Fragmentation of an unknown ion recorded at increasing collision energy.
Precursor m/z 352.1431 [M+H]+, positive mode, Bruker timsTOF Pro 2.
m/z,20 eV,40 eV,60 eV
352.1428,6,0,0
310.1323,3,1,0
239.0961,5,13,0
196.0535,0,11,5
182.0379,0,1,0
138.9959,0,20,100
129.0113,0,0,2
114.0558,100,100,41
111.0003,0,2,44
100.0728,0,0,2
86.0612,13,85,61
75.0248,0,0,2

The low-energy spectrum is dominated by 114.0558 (C5H8NO2+), the high-energy spectrum by 138.9959 (C7H4ClO+).
fragments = 239.0961 C12H16ClN2O+; 196.0535 C10H11ClNO+; 138.9959 C7H4ClO+; 114.0558 C5H8NO2+; 111.0003 C6H4Cl+; 86.0612 C4H8NO+
formula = C17H22ClN3O3
smiles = c1cc(C(=O)N2CCCN(C(=O)CN(C)C(C)=O)CC2)ccc1Cl
